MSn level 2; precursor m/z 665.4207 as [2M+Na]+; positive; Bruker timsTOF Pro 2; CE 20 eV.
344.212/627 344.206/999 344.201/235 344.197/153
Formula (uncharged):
C16H27N5O2
Assigned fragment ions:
344.206 C16H27N5NaO2+
